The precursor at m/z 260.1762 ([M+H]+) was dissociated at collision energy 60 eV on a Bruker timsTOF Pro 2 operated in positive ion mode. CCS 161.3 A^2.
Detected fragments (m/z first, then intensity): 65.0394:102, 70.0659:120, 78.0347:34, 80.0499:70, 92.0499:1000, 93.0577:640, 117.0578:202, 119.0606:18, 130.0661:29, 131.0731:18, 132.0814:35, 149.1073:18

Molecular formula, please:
C15H21N3O
Groups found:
amide, secondary amine, pyridine
Give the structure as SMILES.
O=C(CCNC1CC1)N(Cc1ccccn1)C1CC1
